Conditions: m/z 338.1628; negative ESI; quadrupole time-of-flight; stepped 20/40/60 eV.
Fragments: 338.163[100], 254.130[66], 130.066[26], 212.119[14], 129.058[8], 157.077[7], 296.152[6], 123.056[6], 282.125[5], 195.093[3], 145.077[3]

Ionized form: [M-H]-
Neutral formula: C18H21N5O2
What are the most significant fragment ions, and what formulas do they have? 296.152 C16H18N5O-, 254.130 C15H16N3O-, 212.119 C13H14N3-, 195.093 C13H11N2-, 157.077 C10H9N2-, 130.066 C9H8N-, 129.058 C9H7N-, 123.056 C6H7N2O-
Losses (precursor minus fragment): C2H2O (ketene) to 296.152
Detected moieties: amide; tertiary amine; benzene ring; indole; pyrrolidine
Structure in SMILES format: CC(=O)NC1(c2nc(C)no2)CCN(Cc2cccc3cc[nH]c23)C1
